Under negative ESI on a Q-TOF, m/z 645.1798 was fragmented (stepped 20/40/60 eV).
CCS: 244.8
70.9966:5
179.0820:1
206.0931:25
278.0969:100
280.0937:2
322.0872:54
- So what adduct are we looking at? [2M-H]-
- Calc. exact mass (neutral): 323.0940
- State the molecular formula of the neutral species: C14H17N3O4S
- functional_groups: carboxylic acid; amide; thiazole
- Structural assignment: Cc1nc(CNC(=O)C(C)c2c(C)noc2C)sc1C(=O)O
- Compound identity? 2-{[2-(3,5-dimethyl-1,2-oxazol-4-yl)propanamido]methyl}-4-methyl-1,3-thiazole-5-carboxylic acid
